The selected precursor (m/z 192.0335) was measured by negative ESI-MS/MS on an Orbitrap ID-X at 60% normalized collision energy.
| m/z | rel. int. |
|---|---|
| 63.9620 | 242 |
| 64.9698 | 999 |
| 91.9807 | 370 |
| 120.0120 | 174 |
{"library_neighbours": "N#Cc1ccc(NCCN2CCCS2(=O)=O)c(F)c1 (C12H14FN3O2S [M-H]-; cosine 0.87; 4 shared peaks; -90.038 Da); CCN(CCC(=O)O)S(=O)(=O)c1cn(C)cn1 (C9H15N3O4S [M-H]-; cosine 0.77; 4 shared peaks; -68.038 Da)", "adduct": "[M-H]-", "candidate_formulas": "C9H8ClN3 (+0.5 ppm), C6H11NO4S (-0.5 ppm), C7H4FN5O (+4.1 ppm), C5H9FN3O2P (-4.5 ppm)", "formula": "C6H11NO4S", "smiles": "O=C(O)CCN1CCCS1(=O)=O"}
